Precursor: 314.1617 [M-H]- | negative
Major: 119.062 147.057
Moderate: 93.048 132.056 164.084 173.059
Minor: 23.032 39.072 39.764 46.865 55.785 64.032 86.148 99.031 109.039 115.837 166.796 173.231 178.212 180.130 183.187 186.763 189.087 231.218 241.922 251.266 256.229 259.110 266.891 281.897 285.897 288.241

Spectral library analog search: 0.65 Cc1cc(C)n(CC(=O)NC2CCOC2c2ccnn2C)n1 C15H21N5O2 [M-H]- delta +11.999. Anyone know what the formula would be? C16H21N5O2. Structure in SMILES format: C#CCCC1(CCC(=O)Nc2cnn(CC3CCCO3)c2)N=N1. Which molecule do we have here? 3-[3-(but-3-yn-1-yl)-3H-diazirin-3-yl]-N-{1-[(oxolan-2-yl)methyl]-1H-pyrazol-4-yl}propanamide. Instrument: Bruker timsTOF Pro 2. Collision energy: 40 eV. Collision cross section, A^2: 192.5.
